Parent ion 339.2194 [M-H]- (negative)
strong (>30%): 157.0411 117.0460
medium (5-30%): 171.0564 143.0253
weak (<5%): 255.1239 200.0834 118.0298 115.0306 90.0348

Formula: C20H28N4O
Fragments: 200.0834 C11H10N3O-; 171.0564 C10H7N2O-; 157.0411 C9H5N2O-; 143.0253 C8H3N2O-; 117.0460 C7H5N2-
Smiles: N#Cc1ccc(NC(=O)CCN2CCN(C3CCCCC3)CC2)cc1
Instrument: Bruker timsTOF Pro 2
Collision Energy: 60 eV
Ccs: 198.5
